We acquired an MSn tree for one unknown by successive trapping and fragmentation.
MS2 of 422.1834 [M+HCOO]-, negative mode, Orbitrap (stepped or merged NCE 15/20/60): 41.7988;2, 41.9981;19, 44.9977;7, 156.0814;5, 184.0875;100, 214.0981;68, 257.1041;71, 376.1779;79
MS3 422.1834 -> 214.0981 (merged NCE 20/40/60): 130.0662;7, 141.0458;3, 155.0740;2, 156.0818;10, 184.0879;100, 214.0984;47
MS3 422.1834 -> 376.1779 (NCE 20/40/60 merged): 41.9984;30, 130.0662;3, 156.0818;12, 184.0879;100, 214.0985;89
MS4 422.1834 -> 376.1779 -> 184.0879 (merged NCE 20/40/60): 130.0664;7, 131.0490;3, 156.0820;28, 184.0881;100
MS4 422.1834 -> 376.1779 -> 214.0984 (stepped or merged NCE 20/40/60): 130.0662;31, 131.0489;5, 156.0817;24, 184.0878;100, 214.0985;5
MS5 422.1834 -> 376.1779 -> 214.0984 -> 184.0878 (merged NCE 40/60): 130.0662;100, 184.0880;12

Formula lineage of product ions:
C22H24N5O4- -(C10H12N2O3)-> C12H12N3O-
C22H24N5O4- -(CH2O2)-> C21H22N5O2- -(C10H12N2O2)-> C11H10N3-
C22H24N5O4- -(CH2O2)-> C21H22N5O2- -(C9H10N2O)-> C12H12N3O- -(CH2O)-> C11H10N3-
FORMULA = C21H23N5O2
SMILES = Cc1cnccc1CCNC(=O)Nc1cccc(-c2n[nH]c3c2COCC3)c1
